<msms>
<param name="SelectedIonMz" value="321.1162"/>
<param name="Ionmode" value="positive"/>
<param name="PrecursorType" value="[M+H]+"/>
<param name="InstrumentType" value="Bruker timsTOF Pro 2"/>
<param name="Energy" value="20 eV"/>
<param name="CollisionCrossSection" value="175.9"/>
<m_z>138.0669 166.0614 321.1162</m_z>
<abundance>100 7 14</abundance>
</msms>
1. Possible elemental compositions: C7H16ClF3N8O (+0.5 ppm), C15H14F2N4O2 (+1.4 ppm), C20H17ClN2 (+2.8 ppm), C12H18ClF5N2 (+3.3 ppm), C12H18F2N4O2S (-9.2 ppm); 63 CHNOPSFCl formulas within 10 ppm
2. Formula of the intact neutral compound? C15H14F2N4O2
3. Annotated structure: Cc1cc(NC(=O)C(=O)N2CCc3c(F)cc(F)cc32)nn1C
